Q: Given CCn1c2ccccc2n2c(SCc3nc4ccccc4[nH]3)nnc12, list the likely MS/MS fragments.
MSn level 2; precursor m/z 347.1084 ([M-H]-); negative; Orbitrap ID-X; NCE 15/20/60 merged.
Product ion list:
m/z;rel. int.;label
57.9751;0.05;
156.0434;0.03;C8H4N4-
157.0511;0.13;C8H5N4-
160.0872;0.02;
185.0823;1.00;C10H9N4-
187.0200;0.12;C9H5N3S-
217.0543;0.86;C10H9N4S-
347.1076;0.13;C18H15N6S-
